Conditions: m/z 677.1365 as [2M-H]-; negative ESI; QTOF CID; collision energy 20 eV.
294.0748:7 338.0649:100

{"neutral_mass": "339.0718", "formula": "C16H12F3NO4", "precursor_ion": "C32H23F6N2O8-", "fragments": "338.0649 C16H11F3NO4-, 294.0748 C15H11F3NO2-", "smiles": "o1cc(C(=O)O)cc1C(=O)NC1CC1c1ccccc1C(F)(F)F", "name": "5-({2-[2-(trifluoromethyl)phenyl]cyclopropyl}carbamoyl)furan-3-carboxylic acid"}
